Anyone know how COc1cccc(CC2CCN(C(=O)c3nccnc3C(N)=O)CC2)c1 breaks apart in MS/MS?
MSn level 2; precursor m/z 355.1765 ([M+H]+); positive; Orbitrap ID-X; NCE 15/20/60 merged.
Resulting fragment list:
[338.1498]=1.00 [121.0647]=0.99 [91.0541]=0.33 [97.0395]=0.19 [147.0804]=0.18 [355.1761]=0.10 [161.0961]=0.06 [162.0298]=0.06 [95.0490]=0.06 [81.0697]=0.05 [135.0804]=0.04 [150.0297]=0.04 [159.0804]=0.03 [146.0726]=0.03 [105.0697]=0.03 [206.1538]=0.03 [148.0754]=0.03 [79.0540]=0.03 [132.0569]=0.03 [107.0490]=0.03
